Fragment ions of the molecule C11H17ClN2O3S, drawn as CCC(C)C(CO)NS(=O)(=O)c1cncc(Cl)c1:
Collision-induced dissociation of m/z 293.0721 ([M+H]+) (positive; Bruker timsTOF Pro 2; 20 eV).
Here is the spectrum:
peak 83.086 I=67 <C6H11+>
peak 98.097 I=32 <C6H12N+>
peak 116.108 I=675 <C6H14NO+>
peak 177.973 I=47 <C5H5ClNO2S+>
peak 192.984 I=536 <C5H6ClN2O2S+>
peak 204.984 I=40 <C6H6ClN2O2S+>
peak 293.073 I=999 <C11H18ClN2O3S+>
Collision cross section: 167.0
